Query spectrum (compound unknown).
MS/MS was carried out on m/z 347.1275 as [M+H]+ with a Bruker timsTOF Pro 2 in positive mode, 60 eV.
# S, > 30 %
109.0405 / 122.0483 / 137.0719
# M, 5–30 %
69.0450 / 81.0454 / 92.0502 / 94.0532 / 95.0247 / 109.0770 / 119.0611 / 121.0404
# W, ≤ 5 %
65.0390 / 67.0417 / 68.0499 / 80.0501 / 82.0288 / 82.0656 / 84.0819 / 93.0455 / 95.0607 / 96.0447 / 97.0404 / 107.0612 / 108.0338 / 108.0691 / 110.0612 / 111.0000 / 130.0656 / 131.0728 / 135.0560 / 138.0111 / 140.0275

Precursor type [M+H]+; M(neutral) = 347.1275 - 1.0073 = 346.1202 Da.
Searched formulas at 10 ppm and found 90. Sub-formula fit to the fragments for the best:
C12H16F2N6O4 +0.3 ppm, 100%
C17H19ClN4O2 +1.6 ppm, 100%
C16H19N4O3P +2.2 ppm, 100%
Although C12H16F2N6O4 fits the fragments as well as C17H19ClN4O2 does, the formula is C17H19ClN4O2 (+1.6 ppm, RDBE 10).
Fragment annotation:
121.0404 C6H5N2O+, loss of C11H15ClN2O
119.0611 C7H7N2+, loss of C10H13ClN2O2
109.0770 C6H9N2+, loss of C11H11ClN2O2
109.0405 C5H5N2O+, loss of C12H15ClN2O
92.0502 C6H6N+, loss of C11H14ClN3O2
81.0454 C4H5N2+, loss of C13H15ClN2O2
69.0450 C3H5N2+, loss of C14H15ClN2O2
Parts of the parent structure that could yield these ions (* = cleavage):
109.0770 *c1cn[nH]c1C(C)C
69.0450 *c1cn[nH]c1*
Assigned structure CC(C)c1[nH]ncc1C(=O)NC1CCN(c2cccc(Cl)c2)C1=O; molecular formula C17H19ClN4O2.
The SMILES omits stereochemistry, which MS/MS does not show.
